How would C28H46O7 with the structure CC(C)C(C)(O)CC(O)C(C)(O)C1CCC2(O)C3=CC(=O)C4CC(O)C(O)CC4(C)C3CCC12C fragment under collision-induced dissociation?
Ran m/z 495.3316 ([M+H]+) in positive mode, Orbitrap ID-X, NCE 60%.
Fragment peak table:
83.0852 (61, C6H11+), 93.0697 (67, C7H9+), 95.0489 (61, C6H7O+), 95.0853 (84, C7H11+), 107.0853 (53, C8H11+), 121.1009 (62, C9H13+), 131.0854 (53, C10H11+), 145.1010 (100, C11H13+)
